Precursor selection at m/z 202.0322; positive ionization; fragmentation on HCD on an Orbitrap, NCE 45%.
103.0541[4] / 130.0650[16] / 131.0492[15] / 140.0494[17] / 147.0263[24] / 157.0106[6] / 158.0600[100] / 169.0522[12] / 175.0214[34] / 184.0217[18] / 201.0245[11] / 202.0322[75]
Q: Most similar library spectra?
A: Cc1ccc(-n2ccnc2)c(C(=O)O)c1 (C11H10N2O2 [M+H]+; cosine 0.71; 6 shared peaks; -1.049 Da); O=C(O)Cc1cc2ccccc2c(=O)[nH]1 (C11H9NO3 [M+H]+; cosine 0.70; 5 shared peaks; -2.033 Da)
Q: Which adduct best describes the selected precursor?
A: [M+H-H2O]+
Q: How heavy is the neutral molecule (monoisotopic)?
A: 219.0354
Q: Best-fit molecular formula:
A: C11H9NO2S
Q: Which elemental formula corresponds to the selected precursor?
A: C11H8NOS+
Q: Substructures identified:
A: carboxylic acid, benzene ring, thiazole
Q: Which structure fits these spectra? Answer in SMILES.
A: O=C(O)c1ncsc1Cc1ccccc1
